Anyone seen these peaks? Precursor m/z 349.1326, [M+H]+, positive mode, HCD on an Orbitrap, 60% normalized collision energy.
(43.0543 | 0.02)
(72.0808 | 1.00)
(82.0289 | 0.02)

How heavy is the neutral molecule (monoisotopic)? 348.1256
Assigned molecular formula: C16H20N4O3S
functional_groups: amide, tertiary amine, thiophene
Enter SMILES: Cc1cc(C(=O)Nc2sc3c(c2C(N)=O)CCN(C(C)C)C3)no1
